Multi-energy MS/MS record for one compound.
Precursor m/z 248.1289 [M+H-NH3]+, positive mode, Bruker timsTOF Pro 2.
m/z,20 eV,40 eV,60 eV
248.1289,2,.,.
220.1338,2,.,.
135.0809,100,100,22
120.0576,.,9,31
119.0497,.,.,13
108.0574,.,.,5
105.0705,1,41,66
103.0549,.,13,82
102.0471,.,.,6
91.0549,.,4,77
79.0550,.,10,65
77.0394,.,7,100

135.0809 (C9H11O+) rules the low-energy spectrum, and 77.0394 (C6H5+) rules the high-energy one.
FRAGMENTS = 135.0809 C9H11O+; 120.0576 C8H8O+; 119.0497 C8H7O+; 105.0705 C8H9+; 103.0549 C8H7+; 91.0549 C7H7+; 79.0550 C6H7+; 77.0394 C6H5+
FORMULA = C14H20N2O3
NAME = N-(carbamoylmethyl)-N-ethyl-2-(4-methoxyphenyl)propanamide
SMILES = CCN(CC(N)=O)C(=O)C(C)c1ccc(OC)cc1
